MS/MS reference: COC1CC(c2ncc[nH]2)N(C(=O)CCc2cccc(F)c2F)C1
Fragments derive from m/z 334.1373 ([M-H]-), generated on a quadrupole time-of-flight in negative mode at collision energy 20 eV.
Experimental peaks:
>30%: 302.1111 [C16H14F2N3O-] / 334.1378 [C17H18F2N3O2-] / 166.0984 [C8H12N3O-] / 262.0987 [C16H12N3O-] / 164.0517 [C9H7FNO-] / 282.1054 [C16H13FN3O-]
5-30%: 134.0720 [C7H8N3-] / 314.1301 [C17H17FN3O2-] / 105.0464 [C6H5N2-] / 107.0615 [C6H7N2-]
<5%: 294.1237 [C17H16N3O2-] / 234.1041 / 236.0835 [C14H10N3O-] / 117.0453 [C7H5N2-]
Ion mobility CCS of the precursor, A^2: 175.2
